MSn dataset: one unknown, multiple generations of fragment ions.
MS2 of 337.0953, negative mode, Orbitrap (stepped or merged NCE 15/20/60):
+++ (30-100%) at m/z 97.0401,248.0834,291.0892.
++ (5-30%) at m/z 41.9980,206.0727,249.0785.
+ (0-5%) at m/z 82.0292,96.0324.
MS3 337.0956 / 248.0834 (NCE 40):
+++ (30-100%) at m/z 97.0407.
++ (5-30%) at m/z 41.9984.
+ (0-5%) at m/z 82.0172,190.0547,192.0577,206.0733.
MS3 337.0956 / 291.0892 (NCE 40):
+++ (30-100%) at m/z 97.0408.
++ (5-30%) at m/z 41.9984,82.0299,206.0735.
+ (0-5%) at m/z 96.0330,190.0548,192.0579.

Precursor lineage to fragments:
C14H14FN4O5-, minus C2H3NO3 gives C12H11FN3O2-
C14H14FN4O5-, minus CH2O2 gives C13H12FN4O3-
adduct	[M+HCOO]-
formula	C13H13FN4O3
smiles	Cc1cc(NC(=O)CNc2ccc(F)c(C(N)=O)c2)no1
name	2-fluoro-5-({[(5-methyl-1,2-oxazol-3-yl)carbamoyl]methyl}amino)benzamide
